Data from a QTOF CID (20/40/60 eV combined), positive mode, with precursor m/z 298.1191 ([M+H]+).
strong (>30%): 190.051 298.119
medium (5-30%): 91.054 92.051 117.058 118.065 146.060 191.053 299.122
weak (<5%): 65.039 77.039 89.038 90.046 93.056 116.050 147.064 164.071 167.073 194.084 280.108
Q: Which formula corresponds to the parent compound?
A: C16H15N3O3
Q: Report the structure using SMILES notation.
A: c1(N2CCOC2=O)ccc(C(=O)NCc2cccnc2)cc1
Q: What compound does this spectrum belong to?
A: 4-(2-oxo-1,3-oxazolidin-3-yl)-N-[(pyridin-3-yl)methyl]benzamide
